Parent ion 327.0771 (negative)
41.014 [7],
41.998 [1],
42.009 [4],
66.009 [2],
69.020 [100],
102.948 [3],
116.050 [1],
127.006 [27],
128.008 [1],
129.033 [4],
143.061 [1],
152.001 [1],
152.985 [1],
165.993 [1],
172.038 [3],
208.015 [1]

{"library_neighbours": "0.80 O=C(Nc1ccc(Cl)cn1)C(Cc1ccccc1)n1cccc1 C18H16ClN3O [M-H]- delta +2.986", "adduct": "[M-H]-", "formula": "C15H13ClN6O", "fragments": "69.020 CHN4-", "smiles": "O=C(Nc1ccc(Cl)cn1)C(Cc1ccccc1)n1cnnn1", "instrument": "Orbitrap ID-X", "collision_energy": "60% (normalized)"}
